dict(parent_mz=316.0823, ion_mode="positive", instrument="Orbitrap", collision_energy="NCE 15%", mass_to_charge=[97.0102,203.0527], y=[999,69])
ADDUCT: [M+H]+
CANDIDATE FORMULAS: C17H17NOS2 (-0.4 ppm), C10H19Cl2N3O4 (-0.8 ppm), C12H9F4N5O (+2.2 ppm), C14H15F2NO3S (+3.0 ppm), C12H12F3N5S (-4.8 ppm); 27 CHNOPSFCl formulas within 5 ppm
FORMULA: C17H17NOS2
FRAGMENTS: 203.0527 C12H11OS+; 97.0102 C5H5S+
RDBE: 10
SMILES: c1csc(CNCc2ccc(OCc3cccs3)cc2)c1
